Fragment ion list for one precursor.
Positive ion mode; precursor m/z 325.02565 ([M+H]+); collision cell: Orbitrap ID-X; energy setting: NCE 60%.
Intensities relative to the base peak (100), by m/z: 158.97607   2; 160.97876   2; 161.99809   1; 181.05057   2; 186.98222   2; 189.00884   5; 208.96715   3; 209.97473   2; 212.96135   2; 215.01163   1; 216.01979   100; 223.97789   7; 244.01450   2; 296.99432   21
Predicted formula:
C13H10Cl2N4O2
Assigned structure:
CCOC(=O)c1nn(-c2ccc(Cl)cc2Cl)c(N)c1C#N
